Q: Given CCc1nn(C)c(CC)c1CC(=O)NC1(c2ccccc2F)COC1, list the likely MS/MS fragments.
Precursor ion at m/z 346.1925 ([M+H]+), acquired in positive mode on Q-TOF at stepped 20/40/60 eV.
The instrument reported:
96.0810	3
103.0546	3 C8H7+
121.0763	2 C7H9N2+
123.0610	2 C8H8F+
123.0922	14 C7H11N2+
135.0920	4 C8H11N2+
136.0999	6 C8H12N2+
137.1074	5 C8H13N2+
138.0719	5 C8H9FN+
151.1235	100
178.1346	3
179.1189	12
296.1763	5 C18H22N3O+
316.1825	15 C18H23FN3O+
346.1935	99 C19H25FN3O2+
CCS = 185.3
